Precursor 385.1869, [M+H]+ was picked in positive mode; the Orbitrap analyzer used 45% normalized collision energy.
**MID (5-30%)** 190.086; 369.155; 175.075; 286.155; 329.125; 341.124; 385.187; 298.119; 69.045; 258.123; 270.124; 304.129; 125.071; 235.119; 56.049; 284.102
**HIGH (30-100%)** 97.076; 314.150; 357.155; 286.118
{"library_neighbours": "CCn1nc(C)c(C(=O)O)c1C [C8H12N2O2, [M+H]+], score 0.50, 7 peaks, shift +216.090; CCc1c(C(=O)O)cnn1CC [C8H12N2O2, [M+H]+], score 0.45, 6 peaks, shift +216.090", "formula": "C20H24N4O4", "neutral_losses": "C2H4 (ethylene) to 357.155", "rdbe": "11", "class": "Imidazopyrimidines / Purines and purine derivatives", "groups": "methoxy, benzene ring, imidazole, pyrimidine", "smiles": "CCn1c(=O)c2c(nc(C=Cc3ccc(OC)c(OC)c3)n2C)n(CC)c1=O", "name": "Istradefylline"}
